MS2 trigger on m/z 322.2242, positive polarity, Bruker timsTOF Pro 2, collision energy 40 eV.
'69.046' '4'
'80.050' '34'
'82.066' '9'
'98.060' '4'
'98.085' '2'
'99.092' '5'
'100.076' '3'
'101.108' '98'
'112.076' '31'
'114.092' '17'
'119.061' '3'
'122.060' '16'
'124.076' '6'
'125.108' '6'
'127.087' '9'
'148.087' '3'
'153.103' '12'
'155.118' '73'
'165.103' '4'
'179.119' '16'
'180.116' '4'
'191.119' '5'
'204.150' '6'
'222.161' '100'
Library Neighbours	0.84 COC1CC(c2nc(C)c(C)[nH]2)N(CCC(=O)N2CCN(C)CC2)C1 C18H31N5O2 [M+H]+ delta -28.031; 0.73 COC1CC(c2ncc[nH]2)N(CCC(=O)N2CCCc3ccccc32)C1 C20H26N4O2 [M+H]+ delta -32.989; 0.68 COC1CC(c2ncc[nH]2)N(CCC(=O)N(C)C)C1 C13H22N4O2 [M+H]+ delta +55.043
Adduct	[M+H]+
Candidate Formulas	C16H27N5O2 (+1.4 ppm), C16H35NOS2 (+2.9 ppm), C14H32N3O3P (-3.8 ppm), C11H28ClN9 (+4.1 ppm), C11H25F2N9 (-9.9 ppm); 11 CHNOPSFCl formulas within 10 ppm
Formula	C16H27N5O2
Smiles	COC1CC(c2ncc[nH]2)N(CCC(=O)N2CCN(C)CC2)C1
